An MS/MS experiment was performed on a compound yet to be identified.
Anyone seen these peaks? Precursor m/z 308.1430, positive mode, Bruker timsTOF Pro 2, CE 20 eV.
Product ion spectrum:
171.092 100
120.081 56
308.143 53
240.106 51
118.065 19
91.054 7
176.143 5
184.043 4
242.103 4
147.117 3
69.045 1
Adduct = [M+H]+
Neutral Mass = 307.1354
Fragments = 240.106 C12H18NO2S+, 171.092 C11H11N2+, 120.081 C8H10N+
Diagnostic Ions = 91.054 = benzyl/tropylium
Formula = C15H21N3O2S
Groups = sulfonamide, benzene ring, pyrazole
Smiles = CCCCS(=O)(=O)NCc1ccccc1Cn1cccn1
